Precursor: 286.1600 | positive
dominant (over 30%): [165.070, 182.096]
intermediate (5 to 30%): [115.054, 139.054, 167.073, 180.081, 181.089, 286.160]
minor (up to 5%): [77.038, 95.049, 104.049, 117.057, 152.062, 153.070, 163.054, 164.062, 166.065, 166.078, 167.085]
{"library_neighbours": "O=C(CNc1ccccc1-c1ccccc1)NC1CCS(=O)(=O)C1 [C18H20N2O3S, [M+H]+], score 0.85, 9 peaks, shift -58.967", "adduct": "[M+H-H2O]+", "formula": "C21H21NO", "fragments": "182.096 C13H12N+; 180.081 C13H10N+; 165.070 C13H9+", "smiles": "c1ccc(C(CC(O)c2ccccc2)Nc2ccccc2)cc1", "instrument": "Orbitrap ID-X, MSn scans merged into one pseudo-MS2", "collision_energy": "NCE 20/30/40/60 merged"}
